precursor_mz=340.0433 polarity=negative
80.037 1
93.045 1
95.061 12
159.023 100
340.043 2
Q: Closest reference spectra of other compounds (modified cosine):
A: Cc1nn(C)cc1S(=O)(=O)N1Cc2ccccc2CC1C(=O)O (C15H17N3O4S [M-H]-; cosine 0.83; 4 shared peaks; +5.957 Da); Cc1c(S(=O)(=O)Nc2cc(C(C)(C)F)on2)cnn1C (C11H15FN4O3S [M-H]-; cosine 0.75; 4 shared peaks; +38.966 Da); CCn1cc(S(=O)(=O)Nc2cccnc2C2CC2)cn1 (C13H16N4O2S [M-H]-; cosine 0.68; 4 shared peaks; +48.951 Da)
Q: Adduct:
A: [M-H]-
Q: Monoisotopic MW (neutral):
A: 341.0504
Q: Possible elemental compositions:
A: C13H15N3O4S2 (+0.5 ppm), C14H8FN7OS (+3.1 ppm), C8H10F3N7O3S (-3.6 ppm), C16H14F3NS2 (-4.1 ppm), C12H11F4NO6 (-4.9 ppm); 51 CHNOPSFCl formulas within 5 ppm
Q: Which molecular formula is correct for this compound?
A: C13H15N3O4S2
Q: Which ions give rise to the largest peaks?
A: 159.023 C5H7N2O2S-; 95.061 C5H7N2-
Q: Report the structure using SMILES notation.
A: Cc1c(S(=O)(=O)N2CCc3sccc3C2C(=O)O)cnn1C
Q: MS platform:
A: Orbitrap ID-X
Q: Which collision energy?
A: stepped or merged NCE 15/20/60
